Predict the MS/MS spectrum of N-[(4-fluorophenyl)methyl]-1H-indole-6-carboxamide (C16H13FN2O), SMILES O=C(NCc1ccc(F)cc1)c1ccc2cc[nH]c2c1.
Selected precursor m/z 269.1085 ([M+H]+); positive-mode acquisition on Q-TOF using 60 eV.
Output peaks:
  peak_mz     I [%]       ion
  83.0295        45
  89.0394         8
  91.0552         2
 109.0456       100    C7H6F+
 116.0504        10
